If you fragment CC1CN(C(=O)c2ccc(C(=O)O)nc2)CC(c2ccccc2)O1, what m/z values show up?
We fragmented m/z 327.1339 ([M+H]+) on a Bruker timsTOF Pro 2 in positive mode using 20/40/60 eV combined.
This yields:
+++ >30% at m/z 327.135 [C18H19N2O4+],309.124 [C18H17N2O3+],281.129 [C17H17N2O2+],204.103 [C12H14NO2+],121.066 [C8H9O+],103.055 [C8H7+].
++ 5-30% at m/z 299.140 [C17H19N2O3+],84.045 [C4H6NO+].
CCS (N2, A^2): 179.9
